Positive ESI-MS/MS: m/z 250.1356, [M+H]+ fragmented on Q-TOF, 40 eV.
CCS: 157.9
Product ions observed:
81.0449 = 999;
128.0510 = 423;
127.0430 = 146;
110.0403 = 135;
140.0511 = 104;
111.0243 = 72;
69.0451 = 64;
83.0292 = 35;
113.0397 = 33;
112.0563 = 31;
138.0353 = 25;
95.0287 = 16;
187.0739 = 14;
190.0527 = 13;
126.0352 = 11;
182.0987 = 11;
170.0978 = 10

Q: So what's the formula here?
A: C13H16FN3O
Q: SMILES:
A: CCCOc1cc(F)ccc1NCc1ncc[nH]1
